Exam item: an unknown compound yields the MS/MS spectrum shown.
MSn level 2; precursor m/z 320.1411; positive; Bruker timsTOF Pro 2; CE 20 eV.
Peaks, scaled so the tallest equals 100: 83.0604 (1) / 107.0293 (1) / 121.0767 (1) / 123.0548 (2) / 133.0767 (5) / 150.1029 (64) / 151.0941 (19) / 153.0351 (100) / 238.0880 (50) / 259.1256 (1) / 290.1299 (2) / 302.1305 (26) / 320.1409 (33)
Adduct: [M+H]+
Precursor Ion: C16H19FN3O3+
Formula: C16H18FN3O3
Rdbe: 9
Groups: amide; alcohol; benzene ring; pyrazole; aryl fluoride
Smiles: Cn1cc(C2OCCC2NC(=O)c2ccc(CO)c(F)c2)cn1
